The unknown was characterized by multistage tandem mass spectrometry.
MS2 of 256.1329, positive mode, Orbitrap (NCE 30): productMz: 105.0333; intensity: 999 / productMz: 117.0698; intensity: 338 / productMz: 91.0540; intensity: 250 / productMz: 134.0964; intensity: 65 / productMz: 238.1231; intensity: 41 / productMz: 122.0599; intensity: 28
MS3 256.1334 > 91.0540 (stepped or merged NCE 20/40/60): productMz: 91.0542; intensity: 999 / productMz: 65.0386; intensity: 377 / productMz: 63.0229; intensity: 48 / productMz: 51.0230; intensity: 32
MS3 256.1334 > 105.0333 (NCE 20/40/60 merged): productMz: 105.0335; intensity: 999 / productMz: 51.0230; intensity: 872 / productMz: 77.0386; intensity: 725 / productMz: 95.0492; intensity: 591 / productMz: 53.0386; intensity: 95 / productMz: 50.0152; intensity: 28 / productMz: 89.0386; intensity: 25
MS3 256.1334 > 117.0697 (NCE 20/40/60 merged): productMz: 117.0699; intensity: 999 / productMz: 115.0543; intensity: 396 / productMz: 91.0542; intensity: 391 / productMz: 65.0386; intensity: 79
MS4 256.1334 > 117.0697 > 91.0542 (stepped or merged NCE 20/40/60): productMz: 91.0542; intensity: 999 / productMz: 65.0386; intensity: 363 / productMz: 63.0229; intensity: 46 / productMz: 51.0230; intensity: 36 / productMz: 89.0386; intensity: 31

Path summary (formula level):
C16H18NO2+ -(C9H11NO2)-> C7H7+
C16H18NO2+ -(C9H13NO)-> C7H5O+
C16H18NO2+ -(C7H9NO2)-> C9H9+ -(C2H2)-> C7H7+
1. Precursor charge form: [M+H]+
2. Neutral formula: C16H17NO2
3. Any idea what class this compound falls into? Benzenoids > Benzene and substituted derivatives > Phenethylamines
4. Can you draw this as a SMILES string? O=C(NC(CO)Cc1ccccc1)c1ccccc1
5. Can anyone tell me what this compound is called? N-benzoylphenylalaninol
